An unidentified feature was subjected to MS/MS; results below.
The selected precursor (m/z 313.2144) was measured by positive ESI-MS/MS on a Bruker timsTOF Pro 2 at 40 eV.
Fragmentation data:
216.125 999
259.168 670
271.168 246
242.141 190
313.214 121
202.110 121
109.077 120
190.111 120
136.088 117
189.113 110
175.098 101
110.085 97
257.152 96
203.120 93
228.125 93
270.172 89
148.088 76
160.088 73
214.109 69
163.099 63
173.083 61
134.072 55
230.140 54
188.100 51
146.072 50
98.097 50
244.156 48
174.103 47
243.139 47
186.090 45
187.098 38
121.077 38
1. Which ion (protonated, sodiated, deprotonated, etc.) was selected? [M+H]+
2. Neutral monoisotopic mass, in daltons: 312.2062
3. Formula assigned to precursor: C17H25N6+
4. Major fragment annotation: 271.168 C14H19N6+; 259.168 C13H19N6+; 242.141 C13H16N5+; 216.125 C11H14N5+; 202.110 C10H12N5+; 190.111 C9H12N5+; 136.088 C7H10N3+; 109.077 C6H9N2+
5. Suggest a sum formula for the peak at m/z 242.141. C13H16N5+
6. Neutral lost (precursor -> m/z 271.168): C3H6
7. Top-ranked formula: C17H24N6
8. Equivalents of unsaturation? 9
9. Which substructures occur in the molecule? tertiary amine, aniline nitrogen, piperazine, pyrazole
10. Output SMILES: C1CC1CN1CCN(c2cncc(-n3nc(C)cc3C)n2)CC1
